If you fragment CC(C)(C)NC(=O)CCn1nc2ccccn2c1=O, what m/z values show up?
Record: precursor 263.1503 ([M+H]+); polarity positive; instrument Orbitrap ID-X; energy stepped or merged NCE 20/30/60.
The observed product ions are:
mz_values = [55.0177, 57.0697, 72.0441, 93.0444, 94.0523, 96.0441, 136.0503, 148.0503, 189.0771, 190.0610, 207.0879, 263.1504]
intensity_values = [5, 8, 2, 5, 2, 7, 100, 9, 5, 89, 32, 17]
ion = ["C3H3O+", "C4H9+", "C3H6NO+", "", "", "C5H6NO+", "C6H6N3O+", "C7H6N3O+", "C9H9N4O+", "C9H8N3O2+", "C9H11N4O2+", "C13H19N4O2+"]
